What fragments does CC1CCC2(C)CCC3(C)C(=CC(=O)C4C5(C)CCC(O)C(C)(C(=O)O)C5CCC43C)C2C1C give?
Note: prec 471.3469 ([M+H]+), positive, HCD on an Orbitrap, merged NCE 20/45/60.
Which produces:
471.348 / 100; 119.085 / 65; 95.085 / 60
121.101 / 45; 109.101 / 44; 107.085 / 44
149.096 / 40; 173.133 / 40; 159.117 / 39
81.070 / 38; 133.101 / 34; 145.101 / 34
265.144 / 33; 105.070 / 32; 161.132 / 30
69.070 / 28
